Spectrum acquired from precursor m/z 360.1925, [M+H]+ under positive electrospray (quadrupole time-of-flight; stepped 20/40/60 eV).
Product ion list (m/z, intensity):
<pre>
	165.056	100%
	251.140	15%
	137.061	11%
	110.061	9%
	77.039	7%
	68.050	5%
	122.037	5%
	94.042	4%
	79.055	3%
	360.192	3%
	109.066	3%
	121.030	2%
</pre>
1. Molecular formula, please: C19H25N3O4
2. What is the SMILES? C1CN(Cc2c(C)noc2C)CCN1C(=O)c1ccc(OC)c(OC)c1
